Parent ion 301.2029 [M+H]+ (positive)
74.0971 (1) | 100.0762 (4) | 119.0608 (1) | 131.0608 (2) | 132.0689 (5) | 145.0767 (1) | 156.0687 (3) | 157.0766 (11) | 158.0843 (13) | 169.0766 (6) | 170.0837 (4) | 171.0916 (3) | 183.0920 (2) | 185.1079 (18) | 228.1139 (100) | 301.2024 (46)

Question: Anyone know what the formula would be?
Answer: C17H24N4O
Question: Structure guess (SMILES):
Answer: CC(C)N(C)C(=O)N1CCC(c2nc3ccccc3[nH]2)CC1
Question: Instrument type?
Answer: Bruker timsTOF Pro 2
Question: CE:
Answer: stepped 20/40/60 eV
Question: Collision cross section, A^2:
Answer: 172.3
